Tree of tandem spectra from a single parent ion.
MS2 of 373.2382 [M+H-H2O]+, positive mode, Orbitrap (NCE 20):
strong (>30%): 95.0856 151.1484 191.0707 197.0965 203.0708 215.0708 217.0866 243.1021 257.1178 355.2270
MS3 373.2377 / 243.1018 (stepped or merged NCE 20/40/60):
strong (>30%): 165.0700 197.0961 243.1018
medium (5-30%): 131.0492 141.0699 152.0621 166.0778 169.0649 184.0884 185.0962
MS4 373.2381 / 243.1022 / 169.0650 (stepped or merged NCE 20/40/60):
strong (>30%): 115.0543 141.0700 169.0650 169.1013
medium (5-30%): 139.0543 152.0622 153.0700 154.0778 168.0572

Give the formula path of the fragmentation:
C23H33O4+, minus C8H18O gives C15H15O3+, minus C3H6O2 gives C12H9O+
Determine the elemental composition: C23H34O5
Which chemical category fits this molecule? Benzenoids > Benzene and substituted derivatives > Phenoxyacetic acid derivatives
Connectivity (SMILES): CCCCCC(O)CCC1C(O)CC2Cc3c(cccc3OCC(=O)O)CC21
Proposed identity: Treprostinil
